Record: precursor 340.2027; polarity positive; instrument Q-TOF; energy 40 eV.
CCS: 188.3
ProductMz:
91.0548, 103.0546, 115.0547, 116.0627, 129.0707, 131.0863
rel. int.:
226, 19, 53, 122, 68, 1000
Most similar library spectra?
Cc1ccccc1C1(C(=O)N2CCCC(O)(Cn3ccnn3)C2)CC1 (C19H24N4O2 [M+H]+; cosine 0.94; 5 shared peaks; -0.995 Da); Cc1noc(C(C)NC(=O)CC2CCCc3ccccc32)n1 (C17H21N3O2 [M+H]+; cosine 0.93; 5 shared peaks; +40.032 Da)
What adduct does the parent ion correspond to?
[M+H]+
Q: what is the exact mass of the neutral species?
339.1947
From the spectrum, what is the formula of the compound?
C20H25N3O2
Anything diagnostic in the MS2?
91.0548 = benzyl/tropylium
Substructures:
carboxylic acid, tertiary amine, benzene ring, pyrrolidine, pyrazole
Annotation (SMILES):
c1nn(C)c(C)c1C1CN(Cc2ccc(C3CC3)cc2)CC1C(=O)O
